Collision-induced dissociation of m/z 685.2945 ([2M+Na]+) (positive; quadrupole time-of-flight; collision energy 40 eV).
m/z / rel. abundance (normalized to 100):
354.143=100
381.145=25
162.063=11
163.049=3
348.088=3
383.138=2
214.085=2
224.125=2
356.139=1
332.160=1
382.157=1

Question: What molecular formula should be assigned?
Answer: C17H21N3O4
Question: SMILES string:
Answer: c1c(OC)cccc1C(C)(CC(=O)O)NC(=O)C(C)n1cccn1
Question: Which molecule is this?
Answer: 3-(3-methoxyphenyl)-3-[2-(1H-pyrazol-1-yl)propanamido]butanoic acid
